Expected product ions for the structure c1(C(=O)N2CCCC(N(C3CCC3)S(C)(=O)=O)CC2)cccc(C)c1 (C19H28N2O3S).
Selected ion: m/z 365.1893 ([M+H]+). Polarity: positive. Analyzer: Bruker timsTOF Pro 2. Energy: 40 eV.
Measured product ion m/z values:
216.1385 , 4.7
119.0497 , 100.0
91.0547 , 16.6
Collision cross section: 186.1
